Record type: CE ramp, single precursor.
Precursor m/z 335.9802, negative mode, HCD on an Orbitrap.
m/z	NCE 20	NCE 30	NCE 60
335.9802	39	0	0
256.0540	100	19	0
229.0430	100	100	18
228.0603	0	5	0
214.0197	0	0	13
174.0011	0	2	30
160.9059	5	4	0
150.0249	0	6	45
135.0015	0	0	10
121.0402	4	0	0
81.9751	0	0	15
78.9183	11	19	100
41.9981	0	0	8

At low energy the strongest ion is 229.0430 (C12H9N2OS-), but at high energy 78.9183 (Br-) outgrows it.
Question: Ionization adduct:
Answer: [M-H]-
Question: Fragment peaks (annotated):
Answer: 256.0540 C13H10N3OS-, 229.0430 C12H9N2OS-, 214.0197 C11H6N2OS-, 150.0249 C7H6N2S-, 78.9183 Br-
Question: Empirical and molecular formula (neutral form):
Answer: C13H12BrN3OS
Question: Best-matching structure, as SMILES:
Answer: C(=O)(NN=C(CC)c1ccc(Br)s1)c1cccnc1
